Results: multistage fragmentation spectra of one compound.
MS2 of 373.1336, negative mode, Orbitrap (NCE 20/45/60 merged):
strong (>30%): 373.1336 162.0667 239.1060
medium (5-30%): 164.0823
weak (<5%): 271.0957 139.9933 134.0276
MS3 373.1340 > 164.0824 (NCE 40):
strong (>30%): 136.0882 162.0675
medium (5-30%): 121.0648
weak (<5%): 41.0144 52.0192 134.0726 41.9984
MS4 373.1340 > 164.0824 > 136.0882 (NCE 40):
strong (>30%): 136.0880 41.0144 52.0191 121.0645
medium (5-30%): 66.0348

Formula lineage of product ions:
C18H21N4O3S- -(C10H11NO2S)-> C8H10N3O- -(CO)-> C7H10N3-
{"adduct": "[M-H]-", "formula": "C18H22N4O3S", "smiles": "Cc1c(NC(=O)c2ccc(S(=O)(=O)N3CCCC3)cc2)n[nH]c1C1CC1"}
